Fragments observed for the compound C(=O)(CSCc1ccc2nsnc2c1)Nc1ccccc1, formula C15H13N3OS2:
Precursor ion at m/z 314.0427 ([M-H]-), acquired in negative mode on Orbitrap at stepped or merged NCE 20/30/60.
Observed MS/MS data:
strong (>30%): 92.0499 179.9814 195.0054 280.0548 314.0429
medium (5-30%): 41.0028 134.0611 137.0170 161.0171 175.0200 188.0041 252.0594
